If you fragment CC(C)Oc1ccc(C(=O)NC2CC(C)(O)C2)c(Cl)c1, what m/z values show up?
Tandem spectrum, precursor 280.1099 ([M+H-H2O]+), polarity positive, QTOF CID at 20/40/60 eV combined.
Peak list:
Tall (>30%)	197.0371 [C10H10ClO2+] 154.9898 [C7H4ClO2+]
Medium (5-30%)	280.1099 [C15H19ClNO2+] 126.9948 [C6H4ClO+] 98.9997 [C5H4Cl+] 72.9835
Short (<5%)	172.0160 [C7H7ClNO2+]
